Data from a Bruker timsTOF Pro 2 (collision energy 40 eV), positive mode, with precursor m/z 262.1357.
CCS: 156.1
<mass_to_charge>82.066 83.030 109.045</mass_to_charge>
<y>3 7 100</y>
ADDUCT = [M+H]+
FORMULA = C14H16FN3O
FRAGMENTS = 109.045 C7H6F+
DIAGNOSTIC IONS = 109.045 = fluorobenzyl
NAME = 1-[(3-fluorophenyl)methyl]-4-(1,3,4-oxadiazol-2-yl)piperidine
SMILES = Fc1cccc(CN2CCC(c3nnco3)CC2)c1
